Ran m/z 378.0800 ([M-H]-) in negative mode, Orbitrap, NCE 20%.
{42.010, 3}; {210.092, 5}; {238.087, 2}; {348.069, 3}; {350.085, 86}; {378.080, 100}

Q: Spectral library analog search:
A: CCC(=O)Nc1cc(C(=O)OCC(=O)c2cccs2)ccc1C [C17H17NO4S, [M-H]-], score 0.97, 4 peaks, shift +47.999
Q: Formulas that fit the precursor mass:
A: C13H21N3O6S2 (+0.3 ppm), C12H21Cl2F2N3O4 (-1.2 ppm), C21H17NO4S (-1.5 ppm), C13H25Cl2FNO4P (-2.5 ppm), C11H19Cl2N9S (+3.1 ppm); 75 CHNOPSFCl formulas within 5 ppm
Q: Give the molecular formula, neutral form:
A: C21H17NO4S
Q: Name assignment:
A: 2-oxo-2-(2-thienyl)ethyl 3-[(4-methylbenzoyl)amino]benzoate
Q: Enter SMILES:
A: Cc1ccc(C(=O)Nc2cccc(C(=O)OCC(=O)c3cccs3)c2)cc1
